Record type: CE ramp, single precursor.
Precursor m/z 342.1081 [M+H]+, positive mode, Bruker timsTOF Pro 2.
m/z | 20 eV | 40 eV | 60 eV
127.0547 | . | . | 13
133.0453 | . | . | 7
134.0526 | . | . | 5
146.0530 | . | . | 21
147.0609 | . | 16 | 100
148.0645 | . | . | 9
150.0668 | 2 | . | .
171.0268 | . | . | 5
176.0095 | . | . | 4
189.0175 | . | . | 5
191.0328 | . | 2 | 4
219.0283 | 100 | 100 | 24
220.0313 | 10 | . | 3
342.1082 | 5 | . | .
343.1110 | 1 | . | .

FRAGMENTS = 219.0283 C12H8FOS+
FORMULA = C18H16FN3OS
SMILES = Cc1sc(C(=O)N(C)Cc2cnccn2)cc1-c1ccc(F)cc1
